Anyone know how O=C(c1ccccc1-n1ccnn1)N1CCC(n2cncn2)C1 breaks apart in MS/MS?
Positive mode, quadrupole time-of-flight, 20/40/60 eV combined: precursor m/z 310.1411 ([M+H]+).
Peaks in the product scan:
[76.0318, 4 (C6H4+); 89.0394, 29 (C7H5+); 104.0263, 7 (C5H2N3+); 116.0501, 100 (C8H6N+); 118.0655, 3 (C8H8N+); 122.0717, 5 (C6H8N3+); 143.0609, 4; 144.0452, 60 (C9H6NO+); 146.0607, 12 (C9H8NO+); 165.0777, 8 (C7H9N4O+); 172.0513, 12 (C9H6N3O+); 186.0672, 6 (C10H8N3O+); 213.0778, 9 (C11H9N4O+); 213.1030, 31; 282.1355, 60; 310.1418, 13 (C15H16N7O+)]
Ion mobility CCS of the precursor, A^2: 161.1
